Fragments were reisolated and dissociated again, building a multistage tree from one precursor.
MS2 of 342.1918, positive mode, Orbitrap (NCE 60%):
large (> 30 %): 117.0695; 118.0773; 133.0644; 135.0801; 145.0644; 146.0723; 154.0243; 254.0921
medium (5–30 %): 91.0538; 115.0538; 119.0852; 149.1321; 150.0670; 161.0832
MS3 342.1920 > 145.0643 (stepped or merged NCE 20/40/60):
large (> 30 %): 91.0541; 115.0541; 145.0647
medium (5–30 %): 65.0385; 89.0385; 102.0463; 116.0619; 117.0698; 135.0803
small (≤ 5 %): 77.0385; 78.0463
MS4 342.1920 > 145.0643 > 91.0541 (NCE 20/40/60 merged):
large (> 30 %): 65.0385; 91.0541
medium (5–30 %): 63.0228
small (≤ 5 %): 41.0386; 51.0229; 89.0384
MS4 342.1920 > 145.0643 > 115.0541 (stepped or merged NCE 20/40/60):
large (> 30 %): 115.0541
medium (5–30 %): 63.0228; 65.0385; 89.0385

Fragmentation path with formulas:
C18H24N5O2+ -(C8H15N5O)-> C10H9O+ -(C3H2O)-> C7H7+
C18H24N5O2+ -(C8H15N5O)-> C10H9O+ -(CH2O)-> C9H7+
- What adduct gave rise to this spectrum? [M+H]+
- Elemental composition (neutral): C18H23N5O2
- Proposed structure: CNCc1c(C)cc(C(=O)Nc2cn[nH]c2C(=O)NC2CC2)cc1C
